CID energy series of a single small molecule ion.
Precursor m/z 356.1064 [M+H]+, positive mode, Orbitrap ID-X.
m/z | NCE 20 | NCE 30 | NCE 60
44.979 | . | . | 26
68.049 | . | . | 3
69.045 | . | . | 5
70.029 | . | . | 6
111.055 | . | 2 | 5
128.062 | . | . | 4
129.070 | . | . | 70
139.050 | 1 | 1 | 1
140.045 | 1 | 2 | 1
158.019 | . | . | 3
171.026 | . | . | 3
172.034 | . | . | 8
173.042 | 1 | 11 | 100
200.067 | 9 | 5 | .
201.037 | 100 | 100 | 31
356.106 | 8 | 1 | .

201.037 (C12H9OS+) rules the low-energy spectrum, and 173.042 (C11H9S+) rules the high-energy one.
Fragments	201.037 C12H9OS+; 173.042 C11H9S+
Formula	C18H17N3O3S
Smiles	Cc1ccc(-c2ccsc2C(=O)N2CCN3C(=O)NC(=O)C3C2)cc1
